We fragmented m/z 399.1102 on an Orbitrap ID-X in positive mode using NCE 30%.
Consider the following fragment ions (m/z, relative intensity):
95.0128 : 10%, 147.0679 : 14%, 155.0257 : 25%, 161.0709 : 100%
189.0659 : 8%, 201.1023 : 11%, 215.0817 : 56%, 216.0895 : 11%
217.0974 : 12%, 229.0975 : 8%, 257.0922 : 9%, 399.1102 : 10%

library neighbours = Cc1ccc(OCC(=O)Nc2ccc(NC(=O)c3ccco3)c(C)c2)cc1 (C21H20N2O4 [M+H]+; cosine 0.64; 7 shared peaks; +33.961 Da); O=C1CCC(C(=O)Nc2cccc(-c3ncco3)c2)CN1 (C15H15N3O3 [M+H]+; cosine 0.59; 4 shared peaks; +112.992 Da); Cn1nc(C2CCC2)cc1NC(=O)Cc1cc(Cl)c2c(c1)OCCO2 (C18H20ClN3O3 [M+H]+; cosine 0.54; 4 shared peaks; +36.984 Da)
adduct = [M+H]+
formula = C21H19ClN2O4
rdbe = 13
smiles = Cc1ccc(NC(=O)c2ccco2)cc1NC(=O)COc1ccc(Cl)cc1C
